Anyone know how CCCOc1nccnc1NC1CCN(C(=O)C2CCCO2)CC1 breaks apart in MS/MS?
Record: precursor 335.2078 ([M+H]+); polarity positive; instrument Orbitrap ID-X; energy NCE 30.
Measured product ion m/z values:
+++ (above 30% of base peak): 71.049 [C4H7O+]; 84.080; 182.118 [C10H16NO2+] | ++ (5-30%): 128.070; 154.097 [C7H12N3O+]; 195.124 [C9H15N4O+]; 237.172 [C12H21N4O+]; 293.162 [C14H21N4O3+]; 335.209 [C17H27N4O3+] | + (below 5%): 56.049 [C3H6N+]; 67.054 [C5H7+]; 100.075; 112.050; 166.098 [C8H12N3O+]; 252.135
